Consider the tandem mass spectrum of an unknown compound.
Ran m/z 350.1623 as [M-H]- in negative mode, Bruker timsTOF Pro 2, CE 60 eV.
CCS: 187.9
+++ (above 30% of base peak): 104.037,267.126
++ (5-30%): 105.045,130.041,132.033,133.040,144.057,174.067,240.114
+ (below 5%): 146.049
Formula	C19H21N5O2
Smiles	Cc1[nH]c(C#N)cc1C(=O)N1CC2CCCC2(c2nnc(C3CC3)o2)C1
